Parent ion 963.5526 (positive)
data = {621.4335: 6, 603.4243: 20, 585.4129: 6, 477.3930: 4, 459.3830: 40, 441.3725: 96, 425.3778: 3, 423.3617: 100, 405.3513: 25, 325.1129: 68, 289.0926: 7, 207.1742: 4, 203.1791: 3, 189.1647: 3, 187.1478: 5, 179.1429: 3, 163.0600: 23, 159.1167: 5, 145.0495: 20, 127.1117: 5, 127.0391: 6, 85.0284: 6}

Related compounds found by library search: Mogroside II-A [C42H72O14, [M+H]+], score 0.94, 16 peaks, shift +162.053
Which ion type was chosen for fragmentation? [M+H]+
Uncharged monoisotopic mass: 962.5450
Formula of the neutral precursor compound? C48H82O19
Proposed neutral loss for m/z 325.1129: C36H62O9
Double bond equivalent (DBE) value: 8
Metabolite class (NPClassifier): Terpenoids / Triterpenoids / Cucurbitane triterpenoids
What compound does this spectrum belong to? Mogroside III
Deduced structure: CC(CCC(OC1OC(COC2OC(CO)C(O)C(O)C2O)C(O)C(O)C1O)C(C)(C)O)C1CCC2(C)C3CC=C4C(CCC(OC5OC(CO)C(O)C(O)C5O)C4(C)C)C3(C)C(O)CC12C
Which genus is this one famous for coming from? Siraitia
Instrument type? Orbitrap ID-X
CE: 15% (normalized)
